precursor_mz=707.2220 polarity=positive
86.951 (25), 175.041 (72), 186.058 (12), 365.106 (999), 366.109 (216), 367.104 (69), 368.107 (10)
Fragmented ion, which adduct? [2M+Na]+
Q: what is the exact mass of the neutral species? 342.1162
Neutral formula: C14H19FN4O3S
Which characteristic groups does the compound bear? methoxy, sulfonamide, benzene ring, aryl fluoride
SMILES: CCC(CS(=O)(=O)Nc1nnn(-c2ccc(F)cc2)c1C)OC
Annotated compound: N-[1-(4-fluorophenyl)-5-methyl-1H-1,2,3-triazol-4-yl]-2-methoxybutane-1-sulfonamide
Instrument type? Bruker timsTOF Pro 2
Which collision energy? 40 eV
CCS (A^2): 263.9
